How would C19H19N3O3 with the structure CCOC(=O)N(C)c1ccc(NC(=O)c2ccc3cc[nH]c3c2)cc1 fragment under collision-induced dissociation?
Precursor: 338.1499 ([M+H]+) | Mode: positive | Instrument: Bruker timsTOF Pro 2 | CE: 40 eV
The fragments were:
      m/z Abundance Annotation
 165.0663         4 C8H9N2O2+
 144.0451       100   C9H6NO+
 121.0764         7   C7H9N2+
 118.0657        20    C8H8N+
 116.0500        23    C8H6N+
  91.0546         2     C7H7+
CCS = 190.5
